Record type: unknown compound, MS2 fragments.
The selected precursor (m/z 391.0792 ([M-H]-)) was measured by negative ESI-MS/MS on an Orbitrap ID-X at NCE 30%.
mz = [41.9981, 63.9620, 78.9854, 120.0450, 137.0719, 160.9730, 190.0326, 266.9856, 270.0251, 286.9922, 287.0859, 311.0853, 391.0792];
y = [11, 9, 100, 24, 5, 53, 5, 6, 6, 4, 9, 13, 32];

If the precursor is [M-H]-, then M = 391.0792 + 1.0073 = 392.0865 Da.
There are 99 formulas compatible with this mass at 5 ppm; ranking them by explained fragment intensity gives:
C18H20N2O4S2 +0.1 ppm, 96%
C12H19F3N2O7S -0.1 ppm, 94%
C10H22ClFN6O3S2 -0.7 ppm, 84%
The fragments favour C18H20N2O4S2 (+0.1 ppm; RDBE 10).
Assigned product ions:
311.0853 C17H15N2O2S-, loss of CH4O2S
287.0859 C15H15N2O2S-, loss of C3H4O2S
160.9730 C5H5O2S2-, loss of C13H14N2O2
120.0450 C7H6NO-, loss of C11H13NO3S2
78.9854 CH3O2S-, loss of C17H16N2O2S
63.9620 O2S-, loss of C18H19N2O2S
41.9981 CNO-, loss of C17H19NO3S2; cyanate
Assign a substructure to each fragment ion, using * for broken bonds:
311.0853 *c1csc(C(=O)N2CCC(NC(=O)c3ccccc3)CC2)c1
160.9730 *c1cc(S(C)(=O)=O)cs1
120.0450 *NC(=O)c1ccccc1
78.9854 *S(C)(=O)=O
The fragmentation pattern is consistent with CS(=O)(=O)c1csc(C(=O)N2CCC(NC(=O)c3ccccc3)CC2)c1, formula C18H20N2O4S2.
